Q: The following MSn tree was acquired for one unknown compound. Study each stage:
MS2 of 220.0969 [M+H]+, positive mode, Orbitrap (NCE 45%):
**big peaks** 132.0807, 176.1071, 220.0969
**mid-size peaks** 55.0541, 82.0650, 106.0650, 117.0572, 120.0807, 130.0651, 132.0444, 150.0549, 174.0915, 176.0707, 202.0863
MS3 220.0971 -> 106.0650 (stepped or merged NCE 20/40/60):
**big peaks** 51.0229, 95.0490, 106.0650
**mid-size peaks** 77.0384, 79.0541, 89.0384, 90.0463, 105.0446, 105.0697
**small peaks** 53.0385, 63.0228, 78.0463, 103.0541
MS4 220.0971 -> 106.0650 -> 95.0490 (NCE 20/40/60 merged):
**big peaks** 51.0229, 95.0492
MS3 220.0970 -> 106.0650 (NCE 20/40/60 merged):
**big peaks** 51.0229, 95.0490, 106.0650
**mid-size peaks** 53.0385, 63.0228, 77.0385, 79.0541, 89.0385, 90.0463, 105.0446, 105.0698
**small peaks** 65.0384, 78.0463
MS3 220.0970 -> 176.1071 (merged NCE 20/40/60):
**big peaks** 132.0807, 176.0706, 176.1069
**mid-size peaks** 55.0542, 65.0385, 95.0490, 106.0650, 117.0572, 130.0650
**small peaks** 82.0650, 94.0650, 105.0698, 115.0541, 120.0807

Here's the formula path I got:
C12H14NO3+ -(C5H6O3)-> C7H8N+
C12H14NO3+ -(C5H6O3)-> C7H8N+
C12H14NO3+ -(CO2)-> C11H14NO+
{"formula": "C12H13NO3", "smiles": "O=C(O)c1ccc(N2CCCCC2=O)cc1", "name": "4-(2-oxopiperidin-1-yl)benzoic acid"}
